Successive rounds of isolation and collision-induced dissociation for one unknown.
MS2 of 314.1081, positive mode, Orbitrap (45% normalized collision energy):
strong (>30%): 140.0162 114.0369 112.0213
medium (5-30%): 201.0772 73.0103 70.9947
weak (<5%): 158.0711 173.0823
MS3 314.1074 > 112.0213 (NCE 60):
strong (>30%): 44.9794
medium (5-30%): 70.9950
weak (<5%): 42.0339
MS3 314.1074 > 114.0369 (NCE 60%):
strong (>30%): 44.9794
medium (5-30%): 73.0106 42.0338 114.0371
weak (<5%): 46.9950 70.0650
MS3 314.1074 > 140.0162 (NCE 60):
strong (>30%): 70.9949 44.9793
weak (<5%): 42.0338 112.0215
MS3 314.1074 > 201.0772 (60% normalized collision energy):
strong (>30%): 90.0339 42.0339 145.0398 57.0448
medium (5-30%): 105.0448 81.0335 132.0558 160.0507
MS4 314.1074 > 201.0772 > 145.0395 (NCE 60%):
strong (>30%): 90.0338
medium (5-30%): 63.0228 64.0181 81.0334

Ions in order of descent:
C15H16N5OS+ -(C10H10N4O)-> C5H6NS+
C15H16N5OS+ -(C10H8N4O)-> C5H8NS+
C15H16N5OS+ -(C9H10N4)-> C6H6NOS+
C15H16N5OS+ -(C5H7NS)-> C10H9N4O+ -(C2H4N2)-> C8H5N2O+
- Precursor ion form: [M+H]+
- Molecular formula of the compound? C15H15N5OS
- Give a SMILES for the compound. Cc1nc(-c2cccc(NC(=O)c3sc(C)nc3C)c2)n[nH]1
